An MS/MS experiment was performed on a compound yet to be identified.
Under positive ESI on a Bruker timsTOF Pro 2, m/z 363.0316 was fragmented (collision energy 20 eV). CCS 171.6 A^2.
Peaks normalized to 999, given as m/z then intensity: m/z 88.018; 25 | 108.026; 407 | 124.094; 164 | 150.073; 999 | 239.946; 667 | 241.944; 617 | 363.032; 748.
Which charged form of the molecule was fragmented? [M+H]+. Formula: C14H14BrF3N2O. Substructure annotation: amide, benzene ring, indole, aryl fluoride, aryl bromide. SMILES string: CCCN(CC(F)F)C(=O)c1cc2c(F)cc(Br)cc2[nH]1.
